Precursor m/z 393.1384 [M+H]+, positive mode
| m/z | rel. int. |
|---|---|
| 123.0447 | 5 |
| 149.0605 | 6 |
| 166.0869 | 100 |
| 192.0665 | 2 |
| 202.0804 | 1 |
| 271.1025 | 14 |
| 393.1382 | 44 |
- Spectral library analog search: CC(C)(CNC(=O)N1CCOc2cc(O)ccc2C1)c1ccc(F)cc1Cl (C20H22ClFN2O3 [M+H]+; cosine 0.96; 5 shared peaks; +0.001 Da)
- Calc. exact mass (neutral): 392.1303
- What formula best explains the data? C20H22ClFN2O3
- Major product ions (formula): 271.1025 C13H17ClFN2O+
- Proposed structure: C(C)(C)(CNC(=O)N1CCOc2cc(O)ccc2C1)c1cccc(Cl)c1F
- Instrument: Bruker timsTOF Pro 2
- Collision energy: 20 eV
- CCS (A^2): 180.9
